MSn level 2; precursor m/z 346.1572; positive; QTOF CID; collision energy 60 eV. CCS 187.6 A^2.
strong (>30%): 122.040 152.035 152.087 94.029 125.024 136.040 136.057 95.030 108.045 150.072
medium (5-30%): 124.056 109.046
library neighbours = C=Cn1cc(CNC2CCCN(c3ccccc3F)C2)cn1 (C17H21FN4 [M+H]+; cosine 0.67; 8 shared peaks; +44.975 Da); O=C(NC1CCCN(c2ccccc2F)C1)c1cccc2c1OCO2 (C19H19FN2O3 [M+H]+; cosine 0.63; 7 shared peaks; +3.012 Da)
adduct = [M+H]+
formula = C18H20FN3O3
smiles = O=C(c1c[nH]c(=O)cc1OC)N1CCN(c2ccccc2F)CC1C
name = 5-[4-(2-fluorophenyl)-2-methylpiperazine-1-carbonyl]-4-methoxy-1,2-dihydropyridin-2-one
